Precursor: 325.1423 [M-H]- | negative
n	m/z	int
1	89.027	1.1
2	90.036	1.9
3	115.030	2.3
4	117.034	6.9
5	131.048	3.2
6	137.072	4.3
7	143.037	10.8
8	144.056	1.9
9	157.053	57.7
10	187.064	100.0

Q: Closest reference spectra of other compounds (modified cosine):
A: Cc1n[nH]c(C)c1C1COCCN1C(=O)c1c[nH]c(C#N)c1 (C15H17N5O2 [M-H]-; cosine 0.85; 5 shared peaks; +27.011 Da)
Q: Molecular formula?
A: C16H18N6O2
Q: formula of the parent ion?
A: C16H17N6O2-
Q: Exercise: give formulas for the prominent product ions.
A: 187.064 C9H7N4O-; 157.053 C8H5N4-; 143.037 C7H3N4-
Q: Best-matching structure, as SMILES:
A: Cc1n[nH]c(C)c1C1COCCN1C(=O)c1ccc2[nH]nnc2c1
Q: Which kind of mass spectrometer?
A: Bruker timsTOF Pro 2
Q: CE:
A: 40 eV
Q: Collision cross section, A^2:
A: 180.7
